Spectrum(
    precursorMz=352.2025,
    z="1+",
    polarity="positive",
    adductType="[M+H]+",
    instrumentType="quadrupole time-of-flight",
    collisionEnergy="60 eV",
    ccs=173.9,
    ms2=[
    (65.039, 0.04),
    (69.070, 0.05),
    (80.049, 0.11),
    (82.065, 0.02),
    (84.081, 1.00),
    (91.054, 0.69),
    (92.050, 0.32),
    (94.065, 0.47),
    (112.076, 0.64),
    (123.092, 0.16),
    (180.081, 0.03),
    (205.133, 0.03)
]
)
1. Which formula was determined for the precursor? C21H26N3O2+
2. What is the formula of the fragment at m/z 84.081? C5H10N+
3. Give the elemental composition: C21H25N3O2
4. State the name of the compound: N-methyl-1-(2-phenylacetyl)-N-[(pyridin-3-yl)methyl]piperidine-3-carboxamide
5. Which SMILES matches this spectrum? CN(Cc1cccnc1)C(=O)C1CCCN(C(=O)Cc2ccccc2)C1
